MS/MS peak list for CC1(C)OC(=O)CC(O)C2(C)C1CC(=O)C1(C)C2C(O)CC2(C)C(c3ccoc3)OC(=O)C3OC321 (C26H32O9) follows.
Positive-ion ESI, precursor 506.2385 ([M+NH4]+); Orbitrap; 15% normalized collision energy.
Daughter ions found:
161.060:46[C10H9O2+] 339.195:15[C22H27O3+] 401.196:15[C23H29O6+] 409.202:17[C25H29O5+] 411.182:27[C24H27O6+] 427.211:24[C25H31O6+] 428.095:23 489.213:100[C26H33O9+]
